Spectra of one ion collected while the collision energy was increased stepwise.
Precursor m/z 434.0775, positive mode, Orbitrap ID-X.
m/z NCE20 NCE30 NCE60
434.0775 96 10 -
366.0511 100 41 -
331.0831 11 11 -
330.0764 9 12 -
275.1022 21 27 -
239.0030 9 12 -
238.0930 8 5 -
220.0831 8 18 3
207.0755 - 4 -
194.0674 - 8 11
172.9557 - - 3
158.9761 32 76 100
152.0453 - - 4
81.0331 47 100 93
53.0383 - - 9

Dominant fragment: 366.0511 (C15H14Cl2N5O2+) at low energy, 158.9761 (C7H5Cl2+) at high energy.
Question: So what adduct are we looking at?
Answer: [M+H]+
Question: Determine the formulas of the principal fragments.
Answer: 366.0511 C15H14Cl2N5O2+, 275.1022 C12H13N5O3+, 220.0831 C9H10N5O2+, 194.0674 C7H8N5O2+, 158.9761 C7H5Cl2+, 81.0331 C5H5O+
Question: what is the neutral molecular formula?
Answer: C19H17Cl2N5O3
Question: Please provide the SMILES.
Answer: O=c1c2c(nc(NCc3ccco3)n2Cc2ccc(Cl)cc2Cl)n(C)c(=O)n1C
